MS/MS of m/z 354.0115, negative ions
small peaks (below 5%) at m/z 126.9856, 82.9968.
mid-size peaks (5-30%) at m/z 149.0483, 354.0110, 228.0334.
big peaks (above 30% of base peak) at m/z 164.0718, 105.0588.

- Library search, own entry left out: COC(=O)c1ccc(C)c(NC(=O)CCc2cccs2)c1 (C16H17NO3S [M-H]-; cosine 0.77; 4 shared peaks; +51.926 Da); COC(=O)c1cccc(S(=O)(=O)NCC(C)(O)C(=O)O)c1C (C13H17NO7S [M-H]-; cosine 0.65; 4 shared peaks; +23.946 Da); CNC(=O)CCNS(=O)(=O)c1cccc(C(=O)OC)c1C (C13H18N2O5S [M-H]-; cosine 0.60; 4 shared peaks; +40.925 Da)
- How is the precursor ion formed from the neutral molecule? [M-H]-
- Give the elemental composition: C14H13NO6S2
- Formula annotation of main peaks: 164.0718 C9H10NO2-, 149.0483 C8H7NO2-, 105.0588 C7H7N-
- Any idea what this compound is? 5-{[5-(methoxycarbonyl)-2-methylphenyl]sulfamoyl}thiophene-3-carboxylic acid
- Predicted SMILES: c1c(C(=O)O)csc1S(=O)(=O)Nc1cc(C(=O)OC)ccc1C
- Instrument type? Bruker timsTOF Pro 2
- Which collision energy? 20/40/60 eV combined
- Collision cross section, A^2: 176.3
